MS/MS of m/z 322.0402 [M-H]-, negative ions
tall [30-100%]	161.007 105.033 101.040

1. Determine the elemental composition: C15H9N5O2S
2. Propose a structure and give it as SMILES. O=C(Nc1cccn2nnnc12)c1cc2ccccc2c(=O)s1
3. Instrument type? Orbitrap ID-X
4. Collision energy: NCE 60%
